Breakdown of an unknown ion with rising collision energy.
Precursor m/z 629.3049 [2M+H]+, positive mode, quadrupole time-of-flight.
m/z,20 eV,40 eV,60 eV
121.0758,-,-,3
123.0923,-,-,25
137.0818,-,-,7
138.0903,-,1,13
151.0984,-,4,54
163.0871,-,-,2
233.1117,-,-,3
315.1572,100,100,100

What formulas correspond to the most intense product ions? 315.1572 C15H19N6O2+; 151.0984 C7H11N4+; 123.0923 C7H11N2+
Formula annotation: C15H18N6O2
Propose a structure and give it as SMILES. O=C(CN1CCn2c(C)nnc2C1)Nc1oc(C)c(C)c1C#N
